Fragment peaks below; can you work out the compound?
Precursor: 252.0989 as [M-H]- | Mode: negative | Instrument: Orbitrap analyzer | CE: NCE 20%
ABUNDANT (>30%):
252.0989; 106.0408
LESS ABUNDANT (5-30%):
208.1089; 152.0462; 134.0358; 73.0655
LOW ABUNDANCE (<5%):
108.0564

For [M-H]- the neutral molecule weighs 252.0989 + 1.0073 = 253.1062.
With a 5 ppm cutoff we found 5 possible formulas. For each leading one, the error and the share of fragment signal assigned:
C11H15N3O4 -0.3 ppm, 100%
C9H17F2N3OS +0.5 ppm, 18%
C11H21ClFNS -2.2 ppm, 0%
C6H16ClN7O2 +3.1 ppm, 22%
C8H16FN3O5 -4.8 ppm, 16%
Fragment-based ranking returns C11H15N3O4; error = -0.3 ppm, RDBE = 6.
Proposed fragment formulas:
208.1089 C10H14N3O2-, loss of carbon dioxide (CO2)
152.0462 C6H6N3O2-, loss of C5H8O2 (Boc group as isobutene + CO2)
134.0358 C6H4N3O-, loss of C5H10O3
106.0408 C5H4N3-, loss of C6H10O4
73.0655 C4H9O-, loss of C7H5N3O3
Explained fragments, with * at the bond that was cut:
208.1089 *C1c2cn[nH]c2CN1C(=O)OC(C)(C)C
152.0462 *N1Cc2[nH]ncc2C1C(=O)O
106.0408 *C1c2cn[nH]c2CN1*
73.0655 *OC(C)(C)C
Name: (R)-5-(TERT-BUTOXYCARBONYL)-2,4,5,6-TETRAHYDROPYRROLO[3,4-C]PYRAZOLE-4-CARBOXYLIC ACID; Formula: C11H15N3O4; SMILES: CC(C)(C)OC(=O)N1Cc2[nH]ncc2C1C(=O)O
Stereochemistry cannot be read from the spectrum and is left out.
